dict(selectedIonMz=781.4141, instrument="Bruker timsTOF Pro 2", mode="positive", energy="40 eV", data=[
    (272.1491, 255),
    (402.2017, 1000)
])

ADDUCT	[2M+Na]+
FORMULA	C20H25N7O
PRECURSOR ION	C40H50N14NaO2+
GROUPS	amide; secondary amine; benzene ring; pyrrolidine; pyrazole; pyrimidine
SMILES	CNC(=O)c1nc(C)c(C)c(N2CCC(NCc3cccc4cn[nH]c34)C2)n1
